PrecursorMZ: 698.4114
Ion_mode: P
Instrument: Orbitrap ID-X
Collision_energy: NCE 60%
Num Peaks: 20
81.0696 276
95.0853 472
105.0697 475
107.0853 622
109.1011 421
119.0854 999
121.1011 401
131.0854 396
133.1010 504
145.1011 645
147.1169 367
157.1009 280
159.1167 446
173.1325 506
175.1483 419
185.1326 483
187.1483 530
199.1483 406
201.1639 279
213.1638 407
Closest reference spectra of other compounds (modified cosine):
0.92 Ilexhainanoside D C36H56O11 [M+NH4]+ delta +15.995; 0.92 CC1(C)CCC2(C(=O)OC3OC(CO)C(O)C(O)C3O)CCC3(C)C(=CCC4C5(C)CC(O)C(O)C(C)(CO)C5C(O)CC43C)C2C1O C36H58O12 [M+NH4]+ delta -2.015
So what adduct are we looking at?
[M+NH4]+
Mass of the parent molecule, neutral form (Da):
680.3772
Provide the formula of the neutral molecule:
C36H56O12
Double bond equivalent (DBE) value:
9
What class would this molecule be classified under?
Lipids and lipid-like molecules > Prenol lipids > Terpene glycosides
Natural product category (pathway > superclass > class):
Terpenoids; Triterpenoids; Ursane and Taraxastane triterpenoids
Known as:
Suavissimoside R1
Structure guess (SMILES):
C1CC2(C)C(=CCC3C4(C)CC(O)C(O)C(C)(C(=O)O)C4CCC32C)C2C1(C(=O)OC1OC(CO)C(O)C(O)C1O)CCC(C)C2(C)O
